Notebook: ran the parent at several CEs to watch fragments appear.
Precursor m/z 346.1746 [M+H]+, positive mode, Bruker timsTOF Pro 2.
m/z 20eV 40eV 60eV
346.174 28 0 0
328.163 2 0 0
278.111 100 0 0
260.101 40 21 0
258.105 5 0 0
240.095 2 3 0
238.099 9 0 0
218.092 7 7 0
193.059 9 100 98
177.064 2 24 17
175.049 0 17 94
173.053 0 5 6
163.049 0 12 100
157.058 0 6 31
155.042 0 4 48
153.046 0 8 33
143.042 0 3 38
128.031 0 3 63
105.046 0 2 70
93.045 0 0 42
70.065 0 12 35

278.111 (C11H15F3N3O2+) dominates at low energy and 163.049 (C6H6F3N2+) at high energy.
Fragments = 278.111 C11H15F3N3O2+, 260.101 C11H13F3N3O+, 193.059 C7H8F3N2O+, 177.064 C7H8F3N2+, 175.049 C7H6F3N2+, 163.049 C6H6F3N2+, 153.046 C7H6FN2O+, 70.065 C4H8N+
Formula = C16H22F3N3O2
Smiles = O=C(Cn1cc(CCO)c(C(F)(F)F)n1)N(C1CCCC1)C1CC1
